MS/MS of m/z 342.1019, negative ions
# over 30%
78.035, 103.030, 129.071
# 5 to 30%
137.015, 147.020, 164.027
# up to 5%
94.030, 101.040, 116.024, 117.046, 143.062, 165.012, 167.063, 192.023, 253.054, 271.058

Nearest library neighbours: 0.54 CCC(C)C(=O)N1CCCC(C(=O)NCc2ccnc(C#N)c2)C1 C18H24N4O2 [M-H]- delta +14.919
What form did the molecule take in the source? [M-H]-
Exact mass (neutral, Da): 343.1088
Which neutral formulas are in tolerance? C18H18ClN3O2 (+1.2 ppm), C13H23F2NO3S2 (+1.3 ppm), C16H17N5O2S (-3.3 ppm), C16H23ClNO3P (-3.6 ppm), C13H19Cl2N7 (+3.7 ppm); 66 CHNOPSFCl formulas within 10 ppm
Suggest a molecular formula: C18H18ClN3O2
Write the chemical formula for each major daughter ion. 164.027 C9H7ClN-; 147.020 C7H3N2O2-; 129.071 C10H9-; 103.030 C6H3N2-; 78.035 C5H4N-
What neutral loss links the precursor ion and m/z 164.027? C9H10N2O2
Compute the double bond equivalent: 11
Structure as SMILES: NC(=O)c1ncccc1C(=O)NCC1(c2ccc(Cl)cc2)CCC1
Instrument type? Bruker timsTOF Pro 2
Energy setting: 60 eV
Collision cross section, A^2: 183.2
